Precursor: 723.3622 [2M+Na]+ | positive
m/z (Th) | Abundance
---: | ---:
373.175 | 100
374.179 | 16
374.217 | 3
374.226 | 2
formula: C19H22N6O
instrument: Bruker timsTOF Pro 2
collision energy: 20 eV
ccs: 272.3
